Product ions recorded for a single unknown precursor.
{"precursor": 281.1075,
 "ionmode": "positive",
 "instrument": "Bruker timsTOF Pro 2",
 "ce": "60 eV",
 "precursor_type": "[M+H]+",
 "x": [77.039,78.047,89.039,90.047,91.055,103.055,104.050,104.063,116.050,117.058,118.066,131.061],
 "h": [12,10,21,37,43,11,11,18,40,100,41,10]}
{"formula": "C12H16N4O2S", "smiles": "CCS(=O)(=O)CCn1nnc(-c2ccccc2C)n1", "name": "2-[2-(ethanesulfonyl)ethyl]-5-(2-methylphenyl)-2H-1,2,3,4-tetrazole"}
